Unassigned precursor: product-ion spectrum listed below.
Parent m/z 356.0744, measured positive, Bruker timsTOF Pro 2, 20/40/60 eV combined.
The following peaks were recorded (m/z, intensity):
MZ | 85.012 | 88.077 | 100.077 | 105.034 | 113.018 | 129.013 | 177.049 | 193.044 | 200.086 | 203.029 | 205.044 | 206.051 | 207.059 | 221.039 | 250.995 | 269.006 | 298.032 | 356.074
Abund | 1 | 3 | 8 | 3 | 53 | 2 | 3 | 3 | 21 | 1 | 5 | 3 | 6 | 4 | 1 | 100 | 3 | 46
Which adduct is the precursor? [M+H]+. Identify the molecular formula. C14H17N3O4S2. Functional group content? alcohol; sulfonamide; benzene ring. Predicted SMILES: Cc1nnc(COc2ccccc2S(=O)(=O)N2CC(CO)C2)s1. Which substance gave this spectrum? (1-{2-[(5-methyl-1,3,4-thiadiazol-2-yl)methoxy]benzenesulfonyl}azetidin-3-yl)methanol.
